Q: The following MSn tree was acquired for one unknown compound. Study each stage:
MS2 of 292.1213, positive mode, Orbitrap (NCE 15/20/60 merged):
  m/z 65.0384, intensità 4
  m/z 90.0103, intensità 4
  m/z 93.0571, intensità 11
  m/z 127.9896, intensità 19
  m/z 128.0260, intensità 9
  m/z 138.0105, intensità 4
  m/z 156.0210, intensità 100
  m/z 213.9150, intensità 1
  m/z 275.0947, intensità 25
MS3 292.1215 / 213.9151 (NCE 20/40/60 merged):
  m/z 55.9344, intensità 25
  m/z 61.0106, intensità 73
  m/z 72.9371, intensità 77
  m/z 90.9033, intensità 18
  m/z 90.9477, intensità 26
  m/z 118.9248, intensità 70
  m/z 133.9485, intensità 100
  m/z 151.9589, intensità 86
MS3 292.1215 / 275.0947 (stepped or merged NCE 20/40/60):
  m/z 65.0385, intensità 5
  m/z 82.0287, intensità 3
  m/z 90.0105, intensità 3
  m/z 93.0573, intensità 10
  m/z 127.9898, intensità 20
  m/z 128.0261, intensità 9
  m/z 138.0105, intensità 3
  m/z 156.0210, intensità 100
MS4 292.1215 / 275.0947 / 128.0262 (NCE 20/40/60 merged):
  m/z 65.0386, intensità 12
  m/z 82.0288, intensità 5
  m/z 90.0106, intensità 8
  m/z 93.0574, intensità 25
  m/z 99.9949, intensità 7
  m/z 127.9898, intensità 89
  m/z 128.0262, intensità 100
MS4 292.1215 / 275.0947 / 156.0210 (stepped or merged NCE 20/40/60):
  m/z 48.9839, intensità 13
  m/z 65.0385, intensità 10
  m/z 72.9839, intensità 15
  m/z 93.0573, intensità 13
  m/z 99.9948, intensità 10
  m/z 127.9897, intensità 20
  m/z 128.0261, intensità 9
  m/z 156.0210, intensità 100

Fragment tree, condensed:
C15H19ClN3O+, minus H3N gives C15H16ClN2O+, minus C9H9NO gives C6H7ClN+
C15H19ClN3O+, minus H3N gives C15H16ClN2O+, minus C8H9N gives C7H7ClNO+
Which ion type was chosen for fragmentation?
[M+H]+
Determine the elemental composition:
C15H18ClN3O
Putative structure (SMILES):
CCn1cc(Cl)cc1C(=O)NCC(N)c1ccccc1
